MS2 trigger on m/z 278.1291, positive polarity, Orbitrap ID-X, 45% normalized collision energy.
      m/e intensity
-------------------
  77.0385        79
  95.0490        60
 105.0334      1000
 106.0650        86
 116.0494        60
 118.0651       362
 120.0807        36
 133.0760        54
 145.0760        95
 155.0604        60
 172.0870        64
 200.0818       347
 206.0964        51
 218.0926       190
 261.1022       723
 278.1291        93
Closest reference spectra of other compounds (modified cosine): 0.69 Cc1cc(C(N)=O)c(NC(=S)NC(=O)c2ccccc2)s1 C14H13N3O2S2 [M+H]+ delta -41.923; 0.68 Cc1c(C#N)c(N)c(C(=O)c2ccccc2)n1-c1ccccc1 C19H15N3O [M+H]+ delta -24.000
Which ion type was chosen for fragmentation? [M+H]+
Formula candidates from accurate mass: C17H15N3O (+1.1 ppm), C9H19N5O3S (+3.5 ppm), C6H18ClF2N7O (-4.0 ppm); 9 CHNOPSFCl formulas within 5 ppm
Formula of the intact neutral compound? C17H15N3O
Assign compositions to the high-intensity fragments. 261.1022 C17H13N2O+, 200.0818 C11H10N3O+, 172.0870 C10H10N3+, 155.0604 C10H7N2+, 145.0760 C9H9N2+, 105.0334 C7H5O+, 77.0385 C6H5+
SMILES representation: Cc1ccc(-n2cnc(N)c2C(=O)c2ccccc2)cc1
